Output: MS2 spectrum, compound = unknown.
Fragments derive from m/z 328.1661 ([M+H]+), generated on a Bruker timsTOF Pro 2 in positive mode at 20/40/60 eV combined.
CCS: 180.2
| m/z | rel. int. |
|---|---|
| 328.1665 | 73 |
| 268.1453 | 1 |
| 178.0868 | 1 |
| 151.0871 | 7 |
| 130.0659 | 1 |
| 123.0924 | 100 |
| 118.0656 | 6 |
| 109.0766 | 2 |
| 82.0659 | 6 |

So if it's [M+H]+, the molecule itself is 328.1661 - 1.0073 = 327.1588 Da.
Mass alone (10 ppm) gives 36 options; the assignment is C18H21N3O3, error +1.6 ppm, RDBE 10.
Reading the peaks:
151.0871 C8H11N2O+, loss of C10H11NO2
123.0924 C7H11N2+, loss of C11H11NO3
118.0656 C8H8N+, loss of C10H14N2O3
Parts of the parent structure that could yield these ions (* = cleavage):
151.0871 *C(=O)Cc1c(C)nn(C)c1C
123.0924 *Cc1c(C)nn(C)c1C
118.0656 *C1CN(*)c2ccccc21
The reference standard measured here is 2-{1-[2-(1,3,5-trimethyl-1H-pyrazol-4-yl)acetyl]-2,3-dihydro-1H-indol-3-yl}acetic acid, C18H21N3O3, Cc1nn(C)c(C)c1CC(=O)N1CC(CC(=O)O)c2ccccc21.
